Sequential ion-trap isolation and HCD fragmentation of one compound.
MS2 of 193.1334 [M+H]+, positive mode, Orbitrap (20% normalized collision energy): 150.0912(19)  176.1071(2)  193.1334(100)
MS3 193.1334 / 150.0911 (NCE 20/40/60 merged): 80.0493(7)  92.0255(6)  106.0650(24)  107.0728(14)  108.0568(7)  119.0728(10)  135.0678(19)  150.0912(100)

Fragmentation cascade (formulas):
C11H17N2O+, minus C2H5N gives C9H12NO+
formula: C11H16N2O
name: 1-(3-Methoxyphenyl)piperazine
smiles: COc1cccc(N2CCNCC2)c1
